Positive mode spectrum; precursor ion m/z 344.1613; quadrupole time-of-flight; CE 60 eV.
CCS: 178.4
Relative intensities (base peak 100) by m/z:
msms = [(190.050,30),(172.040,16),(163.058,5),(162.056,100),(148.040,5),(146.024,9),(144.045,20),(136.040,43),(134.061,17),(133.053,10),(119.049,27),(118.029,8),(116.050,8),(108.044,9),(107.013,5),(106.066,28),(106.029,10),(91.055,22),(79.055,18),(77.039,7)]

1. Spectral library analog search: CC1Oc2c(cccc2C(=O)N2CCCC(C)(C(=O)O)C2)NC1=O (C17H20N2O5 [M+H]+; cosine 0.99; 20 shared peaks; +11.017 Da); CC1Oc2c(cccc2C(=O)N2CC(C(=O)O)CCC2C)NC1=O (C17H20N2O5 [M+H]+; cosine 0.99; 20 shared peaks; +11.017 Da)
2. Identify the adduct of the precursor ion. [M+H]+
3. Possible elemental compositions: C13H24F3N3O2S (-0.3 ppm), C18H21N3O4 (+2.4 ppm), C10H25N5O6S (+4.3 ppm), C11H26N3O7P (+9.3 ppm); 50 CHNOPSFCl formulas within 10 ppm
4. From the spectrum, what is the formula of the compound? C18H21N3O4
5. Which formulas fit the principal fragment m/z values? 190.050 C10H8NO3+, 162.056 C9H8NO2+, 136.040 C7H6NO2+
6. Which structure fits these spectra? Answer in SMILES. CC1Oc2c(cccc2C(=O)N2CCC(N3CCCC3=O)C2)NC1=O
